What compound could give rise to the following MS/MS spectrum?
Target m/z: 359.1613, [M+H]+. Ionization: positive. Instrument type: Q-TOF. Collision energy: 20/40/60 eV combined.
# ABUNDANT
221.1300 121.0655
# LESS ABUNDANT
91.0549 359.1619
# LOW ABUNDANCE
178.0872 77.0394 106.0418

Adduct [M+H]+ -> M = 359.1613 - 1.0073 = 358.1540 Da
With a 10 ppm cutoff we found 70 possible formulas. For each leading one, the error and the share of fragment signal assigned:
C16H23FN2O6 0.0 ppm, 100%
C12H22N8O3S +1.3 ppm, 100%
C19H22N2O5 +3.2 ppm, 100%
Rather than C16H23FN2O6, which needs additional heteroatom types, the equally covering C19H22N2O5 is selected (+3.2 ppm, RDBE 10).
Taking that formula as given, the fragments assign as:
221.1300 C12H17N2O2+, loss of C7H6O3
178.0872 C10H12NO2+, loss of C9H11NO3
121.0655 C8H9O+, loss of C11H14N2O4
91.0549 C7H7+, loss of C12H16N2O5; benzyl/tropylium
77.0394 C6H5+, loss of C13H18N2O5; phenyl
Spectrum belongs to 3-[2-(1,3-dioxaindan-5-yloxy)ethyl]-1-[(3-methoxyphenyl)methyl]-1-methylurea (C19H22N2O5); structure given as COc1cccc(CN(C)C(=O)NCCOc2ccc3c(c2)OCO3)c1.
